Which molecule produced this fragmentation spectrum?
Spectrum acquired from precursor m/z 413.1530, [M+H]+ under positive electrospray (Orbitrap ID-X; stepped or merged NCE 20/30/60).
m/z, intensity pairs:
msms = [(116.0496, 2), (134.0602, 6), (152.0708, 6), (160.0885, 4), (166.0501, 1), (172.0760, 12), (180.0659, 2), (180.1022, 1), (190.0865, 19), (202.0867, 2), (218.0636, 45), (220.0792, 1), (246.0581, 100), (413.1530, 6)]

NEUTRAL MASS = 412.1457
PRECURSOR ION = C22H25N2O4S+
FRAGMENTS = 246.0581 C13H12NO2S+; 218.0636 C12H12NOS+; 190.0865 C11H12NO2+; 172.0760 C11H10NO+; 134.0602 C8H8NO+
FORMULA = C22H24N2O4S
RDBE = 12
GROUPS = ester, ketone, methoxy, thioether, benzene ring, pyridine
SMILES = CCOC(=O)c1c(C)[nH]c(C(=O)CSc2cc(C)c3ccc(OC)cc3n2)c1C
NAME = ethyl 5-{[(7-methoxy-4-methyl-2-quinolinyl)sulfanyl]acetyl}-2,4-dimethyl-1H-pyrrole-3-carboxylate
